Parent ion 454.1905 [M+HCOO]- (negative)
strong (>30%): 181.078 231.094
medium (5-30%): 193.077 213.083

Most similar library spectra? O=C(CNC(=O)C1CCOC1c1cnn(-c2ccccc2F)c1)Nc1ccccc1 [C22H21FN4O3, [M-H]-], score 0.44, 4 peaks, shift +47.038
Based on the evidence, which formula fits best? C22H24FN5O2
Which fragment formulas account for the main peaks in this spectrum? 231.094 C13H12FN2O-, 213.083 C13H10FN2-, 193.077 C13H9N2-
Which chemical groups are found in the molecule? amide, benzene ring, pyridine, pyrazole, aryl fluoride
In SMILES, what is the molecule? CN(C)c1ccc(CNC(=O)C2CCOC2c2cnn(-c3ccccc3F)c2)cn1
Which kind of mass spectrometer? Bruker timsTOF Pro 2
CE: 40 eV
CCS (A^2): 204.3
